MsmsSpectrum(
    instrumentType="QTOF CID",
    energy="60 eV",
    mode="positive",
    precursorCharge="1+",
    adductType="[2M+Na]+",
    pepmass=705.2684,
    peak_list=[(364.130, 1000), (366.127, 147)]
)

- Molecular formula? C17H24ClNO4
- formula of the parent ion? C34H48Cl2N2NaO8+
